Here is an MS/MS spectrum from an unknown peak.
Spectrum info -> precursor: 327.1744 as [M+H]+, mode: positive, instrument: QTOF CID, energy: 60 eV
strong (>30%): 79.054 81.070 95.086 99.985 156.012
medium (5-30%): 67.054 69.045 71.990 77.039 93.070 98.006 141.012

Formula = C16H26N2O3S
Smiles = C(OC)c1nc(C(=O)NC(C(C)C)C2(CO)CCCC2)cs1
